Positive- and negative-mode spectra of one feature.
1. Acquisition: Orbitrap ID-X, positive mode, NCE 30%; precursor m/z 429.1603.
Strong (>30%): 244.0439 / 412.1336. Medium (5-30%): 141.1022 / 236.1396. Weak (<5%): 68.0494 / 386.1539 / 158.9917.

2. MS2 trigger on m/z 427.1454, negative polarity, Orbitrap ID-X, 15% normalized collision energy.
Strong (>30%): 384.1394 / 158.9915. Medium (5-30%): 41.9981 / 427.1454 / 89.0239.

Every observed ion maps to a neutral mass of 428.1530 from 429.1603 as [M+H]+, 428.1527 from 427.1454 as [M-H]-.
FORMULA: C18H25FN4O5S
FRAGMENTS: from the [M+H]+ precursor, 412.1336 C18H23FN3O5S+, 244.0439 C10H11FNO3S+, 236.1396 C12H18N3O2+, 141.1022 C7H13N2O+, 68.0494 C4H6N+
SMILES: NC(=O)N1CCCC(CNC(=O)C2CC(O)CN2S(=O)(=O)c2ccc(F)cc2)C1
